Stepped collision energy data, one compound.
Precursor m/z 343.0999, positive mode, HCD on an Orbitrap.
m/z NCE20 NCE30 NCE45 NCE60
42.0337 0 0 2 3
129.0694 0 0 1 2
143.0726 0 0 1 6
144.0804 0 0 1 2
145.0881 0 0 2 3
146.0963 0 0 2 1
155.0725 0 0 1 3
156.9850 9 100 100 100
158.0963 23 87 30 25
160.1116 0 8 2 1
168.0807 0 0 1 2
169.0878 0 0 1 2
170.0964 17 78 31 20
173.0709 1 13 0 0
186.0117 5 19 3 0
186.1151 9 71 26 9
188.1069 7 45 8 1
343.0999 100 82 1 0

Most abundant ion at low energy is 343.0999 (C19H17ClFN2O+); at high energy it is 156.9850 (C7H3ClFO+).
What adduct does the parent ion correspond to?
[M+H]+
What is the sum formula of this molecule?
C19H16ClFN2O
Compound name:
(2-CHLORO-5-FLUOROPHENYL)(1-METHYL-1,3,4,6-TETRAHYDRO-5H-AZEPINO[5,4,3-CD]INDOL-5-YL)METHANONE
Structure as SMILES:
Cn1cc2c3c(cccc31)CN(C(=O)c1cc(F)ccc1Cl)CC2
